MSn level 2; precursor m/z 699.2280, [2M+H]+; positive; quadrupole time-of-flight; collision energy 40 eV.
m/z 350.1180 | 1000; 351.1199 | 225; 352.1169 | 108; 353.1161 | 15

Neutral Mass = 349.1096
Formula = C16H19N3O4S
